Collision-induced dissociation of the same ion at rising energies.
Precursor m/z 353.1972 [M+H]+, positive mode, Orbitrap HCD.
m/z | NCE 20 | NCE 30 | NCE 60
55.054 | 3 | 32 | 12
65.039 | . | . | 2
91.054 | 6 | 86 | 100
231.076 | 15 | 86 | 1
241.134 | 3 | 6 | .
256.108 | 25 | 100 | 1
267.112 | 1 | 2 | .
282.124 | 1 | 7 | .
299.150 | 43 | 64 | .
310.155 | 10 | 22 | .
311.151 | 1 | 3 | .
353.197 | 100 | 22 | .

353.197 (C20H25N4O2+) is most intense at low collision energy but is overtaken by 91.054 (C7H7+) at high collision energy.
fragments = 310.155 C18H20N3O2+; 299.150 C16H19N4O2+; 256.108 C14H14N3O2+; 91.054 C7H7+; 55.054 C4H7+
formula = C20H24N4O2
smiles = O=C(c1cnc(OCc2ccccc2)cn1)N1CCN(CC2CC2)CC1
